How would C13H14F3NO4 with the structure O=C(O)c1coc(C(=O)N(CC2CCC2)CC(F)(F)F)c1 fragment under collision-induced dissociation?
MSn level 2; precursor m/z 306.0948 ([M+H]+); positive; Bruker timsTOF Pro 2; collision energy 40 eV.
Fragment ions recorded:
mz	I	assignment
139.003	100.0	C6H3O4+
218.027	18.2	C8H6F2NO4+
120.993	10.3
106.011	8.7	C3H2F2NO+
92.997	6.8	C5HO2+
238.033	4.7	C8H7F3NO4+
95.013	3.6	C5H3O2+
220.023	3.1	C8H5F3NO3+
126.017	2.3	C3H3F3NO+
111.008	2.2
